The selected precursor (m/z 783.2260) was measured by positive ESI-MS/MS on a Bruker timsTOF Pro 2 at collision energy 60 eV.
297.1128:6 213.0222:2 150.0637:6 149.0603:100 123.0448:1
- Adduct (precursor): [2M+H]+
- Which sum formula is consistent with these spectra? C19H21NO6S
- Assigned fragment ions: 149.0603 C9H9O2+
- Propose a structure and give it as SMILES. c1cc2c(cc1CN(C)S(=O)(=O)c1ccc3c(c1)OCCCO3)OCCO2
